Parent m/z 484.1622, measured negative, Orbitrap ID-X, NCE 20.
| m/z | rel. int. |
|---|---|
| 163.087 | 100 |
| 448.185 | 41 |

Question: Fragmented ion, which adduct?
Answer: [M+Cl]-
Question: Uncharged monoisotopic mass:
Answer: 449.1926
Question: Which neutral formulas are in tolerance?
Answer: C23H26F3N3O3 (+0.4 ppm), C16H35NO11S (-0.6 ppm), C20H28ClN7O3 (-3.2 ppm); 87 CHNOPSFCl formulas within 5 ppm
Question: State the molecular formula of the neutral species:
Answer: C23H26F3N3O3
Question: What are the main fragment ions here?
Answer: 448.185 C23H25F3N3O3-; 163.087 C9H11N2O-
Question: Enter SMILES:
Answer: O=C(NCc1cc2c([nH]c1=O)CCC2)NC(c1cccc(C(F)(F)F)c1)C1CCOCC1
